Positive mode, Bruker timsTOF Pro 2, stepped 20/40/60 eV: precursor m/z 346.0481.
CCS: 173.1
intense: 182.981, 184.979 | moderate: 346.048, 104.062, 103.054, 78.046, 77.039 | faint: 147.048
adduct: [M+H]+
neutral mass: 345.0398
formula: C14H20BrNO2S
rdbe: 5
smiles: Cc1cc(CNCC2(CS(C)(=O)=O)CC2)ccc1Br
name: [(4-bromo-3-methylphenyl)methyl]({[1-(methanesulfonylmethyl)cyclopropyl]methyl})amine
